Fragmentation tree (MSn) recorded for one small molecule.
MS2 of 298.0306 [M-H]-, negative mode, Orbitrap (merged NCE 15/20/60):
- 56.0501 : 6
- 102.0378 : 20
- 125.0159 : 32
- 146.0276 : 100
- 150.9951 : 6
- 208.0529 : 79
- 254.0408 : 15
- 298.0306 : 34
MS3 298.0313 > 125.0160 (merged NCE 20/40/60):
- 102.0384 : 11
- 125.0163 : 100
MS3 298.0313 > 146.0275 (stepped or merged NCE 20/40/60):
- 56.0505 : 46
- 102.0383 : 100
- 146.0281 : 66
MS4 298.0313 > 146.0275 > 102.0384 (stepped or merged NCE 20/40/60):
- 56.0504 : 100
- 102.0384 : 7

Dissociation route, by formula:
C13H13ClNO3S- -(C6H7NO3S)-> C7H6Cl-
C13H13ClNO3S- -(C8H5ClO)-> C5H8NO2S- -(CO2)-> C4H8NS-
1. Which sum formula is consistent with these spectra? C13H14ClNO3S
2. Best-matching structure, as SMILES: O=C(Cc1ccc(Cl)cc1)NC1(C(=O)O)CCSC1
